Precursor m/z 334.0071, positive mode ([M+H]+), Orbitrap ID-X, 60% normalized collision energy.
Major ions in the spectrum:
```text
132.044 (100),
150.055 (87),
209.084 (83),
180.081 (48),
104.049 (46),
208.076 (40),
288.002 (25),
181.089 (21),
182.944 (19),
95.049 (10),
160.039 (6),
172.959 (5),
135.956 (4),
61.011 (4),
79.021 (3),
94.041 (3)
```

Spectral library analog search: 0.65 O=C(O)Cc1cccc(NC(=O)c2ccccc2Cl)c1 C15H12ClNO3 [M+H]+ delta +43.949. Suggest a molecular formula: C15H12BrNO3. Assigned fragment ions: 209.084 C14H11NO+; 150.055 C8H8NO2+; 132.044 C8H6NO+. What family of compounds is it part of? Benzophenones. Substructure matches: carboxylic acid; ketone; aniline nitrogen; benzene ring; aryl bromide. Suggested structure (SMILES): C(C(=O)O)c1cccc(C(=O)c2ccc(Br)cc2)c1N. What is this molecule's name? Bromfenac.
